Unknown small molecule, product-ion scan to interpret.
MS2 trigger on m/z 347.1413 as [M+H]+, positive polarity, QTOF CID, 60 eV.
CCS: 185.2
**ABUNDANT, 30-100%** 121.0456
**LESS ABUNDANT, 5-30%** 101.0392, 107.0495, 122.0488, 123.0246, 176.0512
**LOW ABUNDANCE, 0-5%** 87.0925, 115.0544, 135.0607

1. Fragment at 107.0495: C7H7O+
2. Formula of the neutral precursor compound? C18H19FN2O4
3. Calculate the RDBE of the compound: 10
4. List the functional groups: carboxylic acid, amide, benzene ring, piperidine, aryl fluoride
5. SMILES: O=C(O)C1CCN(C(=O)CCc2ncc(-c3ccc(F)cc3)o2)CC1
